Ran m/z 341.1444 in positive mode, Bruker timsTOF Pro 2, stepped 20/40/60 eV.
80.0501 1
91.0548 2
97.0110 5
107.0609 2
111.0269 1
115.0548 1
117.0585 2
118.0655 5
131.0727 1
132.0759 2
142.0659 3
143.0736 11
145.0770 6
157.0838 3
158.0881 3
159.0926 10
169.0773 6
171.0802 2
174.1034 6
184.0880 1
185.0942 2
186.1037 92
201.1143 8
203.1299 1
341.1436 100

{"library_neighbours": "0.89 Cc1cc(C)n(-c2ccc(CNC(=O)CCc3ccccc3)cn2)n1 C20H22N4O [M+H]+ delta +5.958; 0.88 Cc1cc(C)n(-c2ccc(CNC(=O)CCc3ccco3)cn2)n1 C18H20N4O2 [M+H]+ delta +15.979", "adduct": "[M+H]+", "candidate_formulas": "C15H21FN4O2S (+0.6 ppm), C14H23ClF2N2O3 (+1.8 ppm), C18H20N4OS (+3.9 ppm), C13H25ClN2O6 (-8.8 ppm); 59 CHNOPSFCl formulas within 10 ppm", "formula": "C18H20N4OS", "precursor_ion": "C18H21N4OS+", "groups": "amide; pyridine; thiophene; pyrazole", "smiles": "Cc1cc(C)n(-c2ccc(CNC(=O)CCc3ccsc3)cn2)n1"}
